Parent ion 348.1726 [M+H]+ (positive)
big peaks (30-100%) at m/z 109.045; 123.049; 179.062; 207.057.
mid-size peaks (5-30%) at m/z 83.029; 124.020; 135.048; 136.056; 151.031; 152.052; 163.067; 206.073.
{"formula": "C18H22FN3O3", "diagnostic_ions": "109.045 = fluorobenzyl", "smiles": "O=C1NCCN1c1ccc(F)c(C(=O)N2CCOCC23CCCC3)c1", "instrument": "Bruker timsTOF Pro 2", "collision_energy": "60 eV", "ccs": "180.2"}
